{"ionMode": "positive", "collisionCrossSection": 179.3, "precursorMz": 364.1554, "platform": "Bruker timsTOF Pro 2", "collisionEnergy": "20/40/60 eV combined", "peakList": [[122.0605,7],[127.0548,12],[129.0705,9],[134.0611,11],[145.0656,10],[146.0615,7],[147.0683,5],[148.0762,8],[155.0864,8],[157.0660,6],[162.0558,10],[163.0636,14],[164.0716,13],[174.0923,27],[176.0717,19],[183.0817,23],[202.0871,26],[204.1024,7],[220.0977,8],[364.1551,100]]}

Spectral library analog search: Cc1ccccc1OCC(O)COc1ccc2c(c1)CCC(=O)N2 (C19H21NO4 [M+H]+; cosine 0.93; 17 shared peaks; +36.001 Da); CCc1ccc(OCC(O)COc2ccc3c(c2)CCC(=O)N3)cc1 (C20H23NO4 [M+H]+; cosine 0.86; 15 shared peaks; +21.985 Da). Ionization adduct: [M+H]+. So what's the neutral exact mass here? 363.1471. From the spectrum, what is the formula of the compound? C22H21NO4. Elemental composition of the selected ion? C22H22NO4+. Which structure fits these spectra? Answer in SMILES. O=C1CCc2cc(OCC(O)COc3ccc4ccccc4c3)ccc2N1. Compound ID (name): 6-[2-hydroxy-3-(naphthalen-2-yloxy)propoxy]-1,2,3,4-tetrahydroquinolin-2-one.
